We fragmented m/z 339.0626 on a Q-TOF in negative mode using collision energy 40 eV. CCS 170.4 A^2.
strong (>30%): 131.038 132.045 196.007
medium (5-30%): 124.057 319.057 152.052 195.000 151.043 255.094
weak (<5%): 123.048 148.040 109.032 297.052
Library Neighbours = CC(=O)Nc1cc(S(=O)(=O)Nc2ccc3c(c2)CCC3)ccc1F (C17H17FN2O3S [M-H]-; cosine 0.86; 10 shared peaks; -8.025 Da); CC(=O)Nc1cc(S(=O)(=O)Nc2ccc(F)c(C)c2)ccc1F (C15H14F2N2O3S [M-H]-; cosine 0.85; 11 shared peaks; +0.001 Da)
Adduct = [M-H]-
Neutral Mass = 340.0693
Formula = C15H14F2N2O3S
Smiles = CC(=O)Nc1cc(S(=O)(=O)Nc2cc(F)ccc2C)ccc1F
